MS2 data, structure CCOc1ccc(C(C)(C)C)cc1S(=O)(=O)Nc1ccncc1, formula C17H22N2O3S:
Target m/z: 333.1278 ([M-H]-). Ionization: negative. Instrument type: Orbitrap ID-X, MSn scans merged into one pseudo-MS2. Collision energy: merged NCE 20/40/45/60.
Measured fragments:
intense (> 30 %): m/z 305.0964 [C15H17N2O3S-]	333.1278 [C17H21N2O3S-]	239.1190
moderate (5–30 %): m/z 92.0378 [C5H4N2-]	164.0841	240.1268	223.0877	93.0457 [C5H5N2-]	148.0893 [C10H12O-]	155.9997 [C5H4N2O2S-]	65.0144	133.0660
